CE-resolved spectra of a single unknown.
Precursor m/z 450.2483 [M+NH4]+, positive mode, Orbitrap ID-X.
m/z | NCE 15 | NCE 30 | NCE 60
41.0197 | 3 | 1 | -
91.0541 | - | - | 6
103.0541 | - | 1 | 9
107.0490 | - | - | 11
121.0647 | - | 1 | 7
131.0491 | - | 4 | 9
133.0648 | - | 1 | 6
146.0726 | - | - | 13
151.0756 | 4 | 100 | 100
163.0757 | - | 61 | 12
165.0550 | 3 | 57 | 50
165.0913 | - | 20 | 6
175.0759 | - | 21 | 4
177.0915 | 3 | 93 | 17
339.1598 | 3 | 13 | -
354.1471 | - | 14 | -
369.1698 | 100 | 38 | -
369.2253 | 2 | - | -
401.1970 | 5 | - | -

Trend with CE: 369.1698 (C22H25O5+) dominant early, 151.0756 (C9H11O2+) dominant late.
1. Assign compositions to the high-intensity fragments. 369.1698 C22H25O5+; 339.1598 C21H23O4+; 177.0915 C11H13O2+; 175.0759 C11H11O2+; 165.0913 C10H13O2+; 165.0550 C9H9O3+; 163.0757 C10H11O2+; 151.0756 C9H11O2+
2. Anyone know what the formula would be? C24H32O7
3. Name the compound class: Lignans, neolignans and related compounds > Dibenzylbutane lignans
4. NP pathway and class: Shikimates and Phenylpropanoids / Lignans
5. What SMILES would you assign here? COCC(Cc1ccc(OC)c(OC)c1)C(COC)Cc1cc(OC)c2c(c1)OCO2
6. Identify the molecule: Niranthin
7. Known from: Phyllanthus niruri, Phyllanthus urinaria, Phyllanthus virgatus, Phyllanthus amarus
